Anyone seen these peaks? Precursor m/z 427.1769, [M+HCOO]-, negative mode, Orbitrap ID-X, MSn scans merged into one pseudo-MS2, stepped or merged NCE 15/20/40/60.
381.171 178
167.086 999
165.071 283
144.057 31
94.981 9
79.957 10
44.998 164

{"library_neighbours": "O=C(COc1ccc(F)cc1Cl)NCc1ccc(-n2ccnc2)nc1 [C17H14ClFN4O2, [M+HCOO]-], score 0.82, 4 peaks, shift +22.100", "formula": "C24H22N4O", "precursor_ion": "C25H23N4O3-", "smiles": "O=C(NCCn1cc(-c2cccnc2)cn1)C(c1ccccc1)c1ccccc1"}
